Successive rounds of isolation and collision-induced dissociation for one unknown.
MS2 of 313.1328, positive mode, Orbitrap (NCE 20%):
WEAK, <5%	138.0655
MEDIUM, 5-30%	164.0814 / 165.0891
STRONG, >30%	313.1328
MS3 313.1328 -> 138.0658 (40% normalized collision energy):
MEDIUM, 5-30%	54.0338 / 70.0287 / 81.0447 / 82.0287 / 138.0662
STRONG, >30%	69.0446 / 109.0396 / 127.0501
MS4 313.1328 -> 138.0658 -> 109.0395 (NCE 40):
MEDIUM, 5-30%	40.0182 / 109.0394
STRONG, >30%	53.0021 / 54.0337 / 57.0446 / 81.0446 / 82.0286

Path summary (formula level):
C13H21N4O3S+ -(C7H13NO2S)-> C6H8N3O+ -(CH3N)-> C5H5N2O+
- How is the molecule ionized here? [M+H]+
- Molecular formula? C13H20N4O3S
- Deduced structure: COc1ccnc(N2CC(CN(C)S(=O)(=O)C3CC3)C2)n1
